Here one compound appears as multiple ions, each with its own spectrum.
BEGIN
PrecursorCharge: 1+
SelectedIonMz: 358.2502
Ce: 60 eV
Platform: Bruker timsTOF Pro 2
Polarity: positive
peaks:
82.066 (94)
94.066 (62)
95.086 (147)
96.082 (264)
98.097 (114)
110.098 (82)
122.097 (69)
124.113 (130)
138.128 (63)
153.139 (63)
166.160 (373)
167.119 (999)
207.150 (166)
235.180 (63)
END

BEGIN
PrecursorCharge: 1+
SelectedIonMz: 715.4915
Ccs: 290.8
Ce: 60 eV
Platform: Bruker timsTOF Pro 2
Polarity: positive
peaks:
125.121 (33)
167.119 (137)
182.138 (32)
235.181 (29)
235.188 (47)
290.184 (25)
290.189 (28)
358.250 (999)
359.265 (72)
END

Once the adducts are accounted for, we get 357.2429 from 358.2502 as [M+H]+, 357.2421 from 715.4915 as [2M+H]+.
{"formula": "C21H31N3O2", "fragments": "from the [2M+H]+ precursor, 358.250 C21H32N3O2+; 167.119 C9H15N2O+; 125.121 C8H15N+", "name": "8-(cyclobutylmethyl)-2-(4,5,6,7-tetrahydro-1,2-benzoxazole-3-carbonyl)-2,8-diazaspiro[4.5]decane", "smiles": "O=C(c1noc2c1CCCC2)N1CCC2(CCN(CC3CCC3)CC2)C1"}
